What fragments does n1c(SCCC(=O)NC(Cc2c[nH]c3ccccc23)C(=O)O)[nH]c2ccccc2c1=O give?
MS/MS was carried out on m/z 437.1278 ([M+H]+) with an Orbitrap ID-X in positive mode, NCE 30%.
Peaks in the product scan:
high (30-100%): [159.0914 [C10H11N2+] 161.0707 191.0270 [C9H7N2OS+] 233.0376 [C11H9N2O2S+]]
mid (5-30%): [188.0703 [C11H10NO2+] 201.1020 [C12H13N2O+] 205.0428 [C10H9N2OS+] 205.0970 [C11H13N2O2+] 215.0816 [C12H11N2O2+] 243.0760 [C13H11N2O3+] 251.0481 437.1279 [C22H21N4O4S+]]
low (0-5%): [79.0212 229.0973 [C13H13N2O2+] 231.0586 391.1226 [C21H19N4O2S+]]
